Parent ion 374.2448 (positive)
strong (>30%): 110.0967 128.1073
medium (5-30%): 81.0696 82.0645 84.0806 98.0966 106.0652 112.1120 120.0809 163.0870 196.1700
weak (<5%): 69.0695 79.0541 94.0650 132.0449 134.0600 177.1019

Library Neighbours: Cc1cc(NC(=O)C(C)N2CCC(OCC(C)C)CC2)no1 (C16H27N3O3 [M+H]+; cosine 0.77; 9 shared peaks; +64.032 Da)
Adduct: [M+H]+
Formula: C21H31N3O3
Fragments: 163.0870 C9H11N2O+; 128.1073 C7H14NO+; 110.0967 C7H12N+; 106.0652 C7H8N+; 98.0966 C6H12N+; 84.0806 C5H10N+; 82.0645 C5H8N+; 81.0696 C6H9+
Diagnostic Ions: 84.0806 = tetrahydropyridinium (piperidine type)
Smiles: CNC(=O)c1cccc(NC(=O)C(C)N2CCC(OC3CCCC3)CC2)c1
Instrument: Bruker timsTOF Pro 2
Collision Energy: 60 eV
Ccs: 197.8
